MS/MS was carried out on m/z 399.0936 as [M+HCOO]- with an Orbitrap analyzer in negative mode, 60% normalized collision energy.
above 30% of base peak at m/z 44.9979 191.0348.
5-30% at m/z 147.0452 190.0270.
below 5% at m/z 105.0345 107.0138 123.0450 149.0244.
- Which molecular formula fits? C16H18O9
- Identified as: Undulatoside A
- Elucidated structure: Cc1cc(=O)c2c(O)cc(OC3OC(CO)C(O)C(O)C3O)cc2o1
